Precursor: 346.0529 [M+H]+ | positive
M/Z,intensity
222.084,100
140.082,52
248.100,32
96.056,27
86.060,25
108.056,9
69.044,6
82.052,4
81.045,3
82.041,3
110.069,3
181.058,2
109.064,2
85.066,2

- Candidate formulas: C12H15N3O5S2 (+0.9 ppm), C20H11NO3S (-1.0 ppm), C15H18Cl2NO2P (+1.2 ppm), C10H14F3N3O3S2 (+8.0 ppm), C12H8ClN9O2 (-9.6 ppm); 109 CHNOPSFCl formulas within 10 ppm
- Elemental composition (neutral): C12H15N3O5S2
- Functional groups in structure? carboxylic acid, methoxy, sulfonamide, thiophene, pyrazole
- Top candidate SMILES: c1(C)cc(S(=O)(=O)Nc2cnn(CCOC)c2)sc1C(=O)O
- Which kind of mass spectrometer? Bruker timsTOF Pro 2
- Energy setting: 40 eV
- CCS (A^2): 180.3
